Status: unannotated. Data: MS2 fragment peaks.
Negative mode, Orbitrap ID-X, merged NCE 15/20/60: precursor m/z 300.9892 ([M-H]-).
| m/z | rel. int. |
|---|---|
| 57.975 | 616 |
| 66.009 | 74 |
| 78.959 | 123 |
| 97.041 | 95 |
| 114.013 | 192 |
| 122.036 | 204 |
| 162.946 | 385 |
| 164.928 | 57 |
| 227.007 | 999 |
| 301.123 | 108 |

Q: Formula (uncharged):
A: C9H10N4O2S3
Q: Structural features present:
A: amide, thioether
Q: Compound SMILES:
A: CSc1nsc(SCC(=O)Nc2cc(C)on2)n1
